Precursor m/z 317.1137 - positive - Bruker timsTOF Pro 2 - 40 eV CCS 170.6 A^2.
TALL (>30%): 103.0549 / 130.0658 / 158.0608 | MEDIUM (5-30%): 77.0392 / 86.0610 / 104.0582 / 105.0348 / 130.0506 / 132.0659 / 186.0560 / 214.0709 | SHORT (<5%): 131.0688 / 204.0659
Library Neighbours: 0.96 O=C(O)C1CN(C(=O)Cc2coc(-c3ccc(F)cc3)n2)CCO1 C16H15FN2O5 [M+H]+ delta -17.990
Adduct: [M+H]+
Candidate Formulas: C16H16N2O5 (+1.6 ppm), C14H18F2N2O2S (+2.3 ppm), C9H13FN8O4 (+6.5 ppm); 58 CHNOPSFCl formulas within 10 ppm
Formula: C16H16N2O5
Fragments: 158.0608 C10H8NO+, 130.0658 C9H8N+, 86.0610 C4H8NO+
Smiles: O=C(O)C1CN(C(=O)Cc2coc(-c3ccccc3)n2)CCO1
